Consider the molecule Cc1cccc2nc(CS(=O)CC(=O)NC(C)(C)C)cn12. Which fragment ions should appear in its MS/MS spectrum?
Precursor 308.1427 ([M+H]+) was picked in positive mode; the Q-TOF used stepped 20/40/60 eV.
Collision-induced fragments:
m/z	rel. int. %	label
93.058	5
119.062	4
131.061	4	C8H7N2+
145.077	33	C9H9N2+
146.085	100	C9H10N2+
163.087	6
290.133	17	C15H20N3OS+
308.143	3	C15H22N3O2S+
